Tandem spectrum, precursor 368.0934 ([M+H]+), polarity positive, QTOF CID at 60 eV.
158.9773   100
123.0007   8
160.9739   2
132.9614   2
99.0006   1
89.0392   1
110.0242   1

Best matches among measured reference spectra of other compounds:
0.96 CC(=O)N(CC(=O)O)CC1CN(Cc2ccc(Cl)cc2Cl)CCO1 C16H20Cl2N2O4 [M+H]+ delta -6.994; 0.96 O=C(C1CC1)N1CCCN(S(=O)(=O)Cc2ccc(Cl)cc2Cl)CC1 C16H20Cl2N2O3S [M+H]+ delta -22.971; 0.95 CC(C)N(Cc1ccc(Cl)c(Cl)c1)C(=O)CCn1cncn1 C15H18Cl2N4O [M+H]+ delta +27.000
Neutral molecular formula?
C17H19Cl2N3O2
Looking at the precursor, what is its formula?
C17H20Cl2N3O2+
Product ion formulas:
158.9773 C7H5Cl2+, 123.0007 C7H4Cl+
State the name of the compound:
N-{1-[(3,5-dichlorophenyl)methyl]piperidin-4-yl}-5-methyl-1,2-oxazole-3-carboxamide
Elucidated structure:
Cc1cc(C(=O)NC2CCN(Cc3cc(Cl)cc(Cl)c3)CC2)no1
